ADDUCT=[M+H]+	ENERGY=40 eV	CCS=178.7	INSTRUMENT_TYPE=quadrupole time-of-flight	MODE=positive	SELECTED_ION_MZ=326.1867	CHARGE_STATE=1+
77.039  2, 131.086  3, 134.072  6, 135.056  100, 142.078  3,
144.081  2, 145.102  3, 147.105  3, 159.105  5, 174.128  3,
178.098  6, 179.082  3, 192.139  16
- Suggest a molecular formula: C19H23N3O2
- Suggested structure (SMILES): Cc1ccc(C2CN(C(=O)c3n[nH]c4c3CCC4)CCO2)c(C)c1
- Known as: 4-{1H,4H,5H,6H-cyclopenta[c]pyrazole-3-carbonyl}-2-(2,4-dimethylphenyl)morpholine
